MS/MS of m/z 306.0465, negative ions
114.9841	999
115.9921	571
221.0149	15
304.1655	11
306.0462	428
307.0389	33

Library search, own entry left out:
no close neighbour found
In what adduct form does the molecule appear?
[M-H]-
Monoisotopic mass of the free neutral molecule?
307.0539
Formulas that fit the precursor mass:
C12H10FN5O2S (-0.5 ppm), C10H4F3N9 (-1.3 ppm), C9H8F3N5O4 (+3.1 ppm), C10H9F4N5S (+7.5 ppm), C12H19ClNO2PS (-8.1 ppm); 60 CHNOPSFCl formulas within 10 ppm
What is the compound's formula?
C12H10FN5O2S
What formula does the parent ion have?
C12H9FN5O2S-
MS2 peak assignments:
115.9921 C2H2N3OS-
SMILES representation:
Cc1cc(-c2noc(CSc3nnc(O)[nH]3)n2)ccc1F
Instrument:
Bruker timsTOF Pro 2
Which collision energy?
20 eV
CCS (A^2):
188.6
